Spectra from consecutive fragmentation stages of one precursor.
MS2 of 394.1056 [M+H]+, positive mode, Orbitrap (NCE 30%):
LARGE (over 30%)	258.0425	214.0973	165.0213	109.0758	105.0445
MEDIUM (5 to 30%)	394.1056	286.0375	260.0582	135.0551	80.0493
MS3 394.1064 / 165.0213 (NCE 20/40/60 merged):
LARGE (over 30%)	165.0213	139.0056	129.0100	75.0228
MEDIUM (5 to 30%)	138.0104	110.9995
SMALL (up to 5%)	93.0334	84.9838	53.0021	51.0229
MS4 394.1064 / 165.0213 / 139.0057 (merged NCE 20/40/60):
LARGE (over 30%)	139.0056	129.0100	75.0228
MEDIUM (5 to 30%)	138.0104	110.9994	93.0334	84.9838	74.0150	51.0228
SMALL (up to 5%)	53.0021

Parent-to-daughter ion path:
C20H17ClN5O2+, minus C12H11N3O2 gives C8H6ClN2+, minus C2H2 gives C6H4ClN2+
Formula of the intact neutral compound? C20H16ClN5O2
Write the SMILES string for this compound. O=C(NCc1cccnc1)c1cccn1Cc1noc(-c2ccc(Cl)cc2)n1
Compound: 1-{[5-(4-CHLOROPHENYL)-1,2,4-OXADIAZOL-3-YL]METHYL}-N-[(PYRIDIN-3-YL)METHYL]-1H-PYRROLE-2-CARBOXAMIDE
